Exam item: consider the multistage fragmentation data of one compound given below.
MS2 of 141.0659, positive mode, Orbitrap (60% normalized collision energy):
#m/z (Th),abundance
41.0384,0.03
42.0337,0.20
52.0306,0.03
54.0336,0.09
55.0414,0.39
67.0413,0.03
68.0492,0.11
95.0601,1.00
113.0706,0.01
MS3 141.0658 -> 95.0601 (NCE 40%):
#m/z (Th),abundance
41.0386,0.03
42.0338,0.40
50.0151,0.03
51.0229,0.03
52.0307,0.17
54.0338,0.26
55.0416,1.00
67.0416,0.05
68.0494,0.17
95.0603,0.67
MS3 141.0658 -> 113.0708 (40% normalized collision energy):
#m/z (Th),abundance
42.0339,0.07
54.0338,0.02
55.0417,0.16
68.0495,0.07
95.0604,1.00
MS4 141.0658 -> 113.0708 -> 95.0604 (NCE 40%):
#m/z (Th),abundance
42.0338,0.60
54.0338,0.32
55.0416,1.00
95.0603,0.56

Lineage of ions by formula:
C6H9N2O2+ -(CH2O2)-> C5H7N2+
C6H9N2O2+ -(CO)-> C5H9N2O+ -(H2O)-> C5H7N2+
{"adduct": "[M+H]+", "formula": "C6H8N2O2", "smiles": "Cn1ccc(CC(=O)O)n1", "name": "(1-methyl-1H-pyrazol-3-yl)acetic acid"}
